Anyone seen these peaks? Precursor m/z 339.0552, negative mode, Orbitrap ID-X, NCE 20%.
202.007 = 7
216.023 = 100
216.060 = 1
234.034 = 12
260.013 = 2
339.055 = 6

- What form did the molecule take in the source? [M-H]-
- Based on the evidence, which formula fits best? C16H12N4O3S
- Which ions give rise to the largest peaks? 216.023 C10H6N3OS-, 202.007 C9H4N3OS-
- SMILES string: O=C(Cn1cnc2c(sc3ncccc32)c1=O)NCc1ccco1
